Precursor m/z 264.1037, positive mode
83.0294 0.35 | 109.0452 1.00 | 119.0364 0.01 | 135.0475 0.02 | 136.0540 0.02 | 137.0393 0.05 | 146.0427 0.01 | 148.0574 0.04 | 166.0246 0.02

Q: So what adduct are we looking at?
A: [M+H-CH3OH]+
Q: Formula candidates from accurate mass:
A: C15H18FNO4 (+2.2 ppm), C12H23Cl2N3O (+2.8 ppm), C10H19ClFN5O2 (+5.1 ppm); 26 CHNOPSFCl formulas within 10 ppm
Q: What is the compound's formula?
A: C15H18FNO4
Q: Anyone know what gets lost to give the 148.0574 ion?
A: C5H8O3
Q: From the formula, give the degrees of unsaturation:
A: 7
Q: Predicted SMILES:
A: COCC1(C(=O)O)CCCN1C(=O)c1cc(F)ccc1C
Q: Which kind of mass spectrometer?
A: Bruker timsTOF Pro 2
Q: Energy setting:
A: 60 eV
Q: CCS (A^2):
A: 153.1
